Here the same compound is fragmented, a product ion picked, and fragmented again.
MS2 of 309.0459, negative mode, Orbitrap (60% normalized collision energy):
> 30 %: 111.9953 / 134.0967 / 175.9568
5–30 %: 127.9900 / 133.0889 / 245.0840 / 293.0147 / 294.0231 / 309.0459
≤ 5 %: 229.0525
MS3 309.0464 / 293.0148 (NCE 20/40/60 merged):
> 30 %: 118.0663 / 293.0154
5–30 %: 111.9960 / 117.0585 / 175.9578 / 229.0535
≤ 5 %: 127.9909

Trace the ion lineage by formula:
C14H14ClN2O2S-, minus CH4 gives C13H10ClN2O2S-
{"adduct": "[M-H]-", "formula": "C14H15ClN2O2S", "smiles": "O=S(=O)(Nc1ccc(C(C)C)cc1)c1ccc(Cl)nc1"}
